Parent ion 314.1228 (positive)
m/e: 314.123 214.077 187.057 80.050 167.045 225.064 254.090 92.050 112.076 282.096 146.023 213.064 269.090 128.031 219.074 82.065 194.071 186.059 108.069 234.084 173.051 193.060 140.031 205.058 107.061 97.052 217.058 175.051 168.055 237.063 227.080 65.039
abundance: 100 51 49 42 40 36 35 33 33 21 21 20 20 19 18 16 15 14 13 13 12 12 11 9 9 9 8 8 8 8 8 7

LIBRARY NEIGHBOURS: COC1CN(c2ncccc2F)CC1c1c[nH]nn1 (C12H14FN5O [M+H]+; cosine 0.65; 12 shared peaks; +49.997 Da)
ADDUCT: [M+H]+
CANDIDATE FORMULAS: C9H20ClN5O5 (+0.7 ppm), C13H14F3N5O (+1.5 ppm), C12H19ClF3N3O (-4.3 ppm), C8H17F2N7O2S (+7.3 ppm), C15H17F2NO4 (+9.5 ppm); 38 CHNOPSFCl formulas within 10 ppm
FORMULA: C13H14F3N5O
SMILES: COC1CN(c2ncccc2C(F)(F)F)CC1c1c[nH]nn1
INSTRUMENT: Bruker timsTOF Pro 2
COLLISION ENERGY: stepped 20/40/60 eV
CCS: 160.4
